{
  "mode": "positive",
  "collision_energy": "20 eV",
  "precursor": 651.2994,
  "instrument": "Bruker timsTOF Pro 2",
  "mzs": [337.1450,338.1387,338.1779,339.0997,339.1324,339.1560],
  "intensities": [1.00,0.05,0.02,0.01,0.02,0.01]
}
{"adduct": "[2M+Na]+", "formula": "C17H19FN4O"}
